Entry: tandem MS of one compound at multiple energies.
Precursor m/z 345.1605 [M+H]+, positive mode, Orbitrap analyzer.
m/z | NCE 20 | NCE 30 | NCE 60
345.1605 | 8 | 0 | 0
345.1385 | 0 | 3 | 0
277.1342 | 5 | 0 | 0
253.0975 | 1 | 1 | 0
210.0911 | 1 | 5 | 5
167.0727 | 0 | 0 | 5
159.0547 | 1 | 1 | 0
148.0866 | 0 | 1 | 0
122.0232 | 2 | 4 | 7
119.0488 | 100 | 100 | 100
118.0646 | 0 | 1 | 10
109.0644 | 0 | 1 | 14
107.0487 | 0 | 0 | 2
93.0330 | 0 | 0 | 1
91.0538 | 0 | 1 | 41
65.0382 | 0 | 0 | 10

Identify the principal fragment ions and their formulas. 119.0488 C8H7O+, 91.0538 C7H7+, 65.0382 C5H5+. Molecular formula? C22H20N2O2. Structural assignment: Cc1ccc(C2=NN(C(=O)c3ccccc3C)C(c3ccco3)C2)cc1.
